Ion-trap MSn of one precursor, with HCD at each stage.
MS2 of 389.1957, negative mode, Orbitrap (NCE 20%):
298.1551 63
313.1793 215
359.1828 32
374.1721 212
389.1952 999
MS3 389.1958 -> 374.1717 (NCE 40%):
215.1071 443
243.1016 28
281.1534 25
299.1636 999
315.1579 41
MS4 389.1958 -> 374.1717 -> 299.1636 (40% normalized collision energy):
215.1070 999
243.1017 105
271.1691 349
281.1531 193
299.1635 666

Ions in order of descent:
C22H29O6- -(CH3)-> C21H26O6- -(C2H3O3)-> C19H23O3-
Q: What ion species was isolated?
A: [M-H]-
Q: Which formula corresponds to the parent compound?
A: C22H30O6
Q: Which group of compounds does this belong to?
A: Terpene lactones
Q: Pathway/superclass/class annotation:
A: Terpenoids > Diterpenoids
Q: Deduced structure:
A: CC1(C)CCCC23C(=O)OC(C(OC)c4c(OC)c(C(C)C)c(O)c(O)c42)C13
Q: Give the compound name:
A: 11,12-Dihydroxy-7,14-dimethoxy-8,11,13-abietatrien-20,6-olide
